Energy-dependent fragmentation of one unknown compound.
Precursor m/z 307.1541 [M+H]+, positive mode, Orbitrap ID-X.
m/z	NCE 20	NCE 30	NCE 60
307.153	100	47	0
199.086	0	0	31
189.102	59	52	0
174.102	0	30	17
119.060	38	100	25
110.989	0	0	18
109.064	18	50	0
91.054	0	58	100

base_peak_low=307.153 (C18H19N4O+); base_peak_high=91.054 (C7H7+)
- Propose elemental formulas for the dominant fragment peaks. 174.102 C10H12N3+, 91.054 C7H7+
- Candidate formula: C18H18N4O
- Connectivity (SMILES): CC(=O)c1nnc(-c2ccc(C)cc2)n1Nc1ccc(C)cc1
